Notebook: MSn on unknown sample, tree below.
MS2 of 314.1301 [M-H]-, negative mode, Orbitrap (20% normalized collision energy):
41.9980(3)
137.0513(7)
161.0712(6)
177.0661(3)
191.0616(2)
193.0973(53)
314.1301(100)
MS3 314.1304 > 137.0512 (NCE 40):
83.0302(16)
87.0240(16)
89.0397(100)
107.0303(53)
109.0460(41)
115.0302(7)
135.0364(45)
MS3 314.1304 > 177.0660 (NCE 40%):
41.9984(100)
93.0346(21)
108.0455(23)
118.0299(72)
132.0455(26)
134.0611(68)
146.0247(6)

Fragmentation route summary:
C17H17FN3O2- -(C10H11NO2)-> C7H6FN2-
C17H17FN3O2- -(C8H8FN)-> C9H9N2O2-
Which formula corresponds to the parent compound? C17H18FN3O2. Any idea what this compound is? N'-(4-fluorobenzylidene)-2-(2-methoxyanilino)propanohydrazide. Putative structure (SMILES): O(C)c1ccccc1NC(C)C(=O)NN=Cc1ccc(F)cc1.
